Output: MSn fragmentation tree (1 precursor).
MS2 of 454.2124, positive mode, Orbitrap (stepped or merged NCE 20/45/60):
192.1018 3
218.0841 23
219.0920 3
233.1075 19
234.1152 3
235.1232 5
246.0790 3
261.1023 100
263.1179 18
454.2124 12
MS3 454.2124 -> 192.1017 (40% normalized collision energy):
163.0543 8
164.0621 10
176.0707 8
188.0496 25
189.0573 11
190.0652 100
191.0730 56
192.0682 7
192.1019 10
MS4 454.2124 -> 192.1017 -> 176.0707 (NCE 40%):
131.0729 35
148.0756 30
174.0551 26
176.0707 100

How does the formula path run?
C28H28N3O3+ -(C17H14N2O)-> C11H14NO2+ -(CH4)-> C10H10NO2+
1. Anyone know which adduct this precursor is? [M+H]+
2. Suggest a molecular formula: C28H27N3O3
3. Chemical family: Pyrroles / Substituted pyrroles
4. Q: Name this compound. SIS3 free base
5. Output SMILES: COc1cc2c(cc1OC)CN(C(=O)C=Cc1c(-c3ccccc3)n(C)c3ncccc13)CC2
